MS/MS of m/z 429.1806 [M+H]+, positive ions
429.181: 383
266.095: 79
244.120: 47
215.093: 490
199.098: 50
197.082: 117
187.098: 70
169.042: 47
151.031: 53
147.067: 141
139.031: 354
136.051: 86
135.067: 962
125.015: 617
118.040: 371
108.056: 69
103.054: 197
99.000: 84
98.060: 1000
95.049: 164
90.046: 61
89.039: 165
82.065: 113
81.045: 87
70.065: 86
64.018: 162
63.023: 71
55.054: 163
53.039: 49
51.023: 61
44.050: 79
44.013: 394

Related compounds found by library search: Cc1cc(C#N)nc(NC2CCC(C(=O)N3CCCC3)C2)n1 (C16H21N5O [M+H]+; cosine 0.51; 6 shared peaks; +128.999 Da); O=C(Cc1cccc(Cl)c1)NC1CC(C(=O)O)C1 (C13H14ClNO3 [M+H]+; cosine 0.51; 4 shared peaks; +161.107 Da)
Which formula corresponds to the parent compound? C21H25ClN6O2
Top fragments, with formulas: 215.093 C11H11N4O+, 139.031 C8H8Cl+, 135.067 C6H7N4+, 125.015 C7H6Cl+, 118.040 C6H4N3+, 103.054 C8H7+, 98.060 C5H8NO+, 44.013 CH2NO+
How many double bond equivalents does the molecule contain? 12
Class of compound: Carboxylic acids and derivatives / Amino acids, peptides, and analogues
Notes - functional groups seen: amide; alcohol; primary amine; benzene ring; piperidine; pyrimidine; aryl chloride
Write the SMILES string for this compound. NC1(C(=O)NC(CCO)c2ccc(Cl)cc2)CCN(c2ncnc3[nH]ccc23)CC1
So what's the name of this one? capivasertib
Instrument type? Orbitrap ID-X, MSn scans merged into one pseudo-MS2
Collision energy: NCE 20/40/45/60 merged
